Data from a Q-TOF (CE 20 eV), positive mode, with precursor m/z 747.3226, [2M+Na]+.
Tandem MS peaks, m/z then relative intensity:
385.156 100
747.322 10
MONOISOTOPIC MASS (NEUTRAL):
362.1664
What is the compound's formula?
C19H26N2O3S
Elemental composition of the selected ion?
C38H52N4NaO6S2+
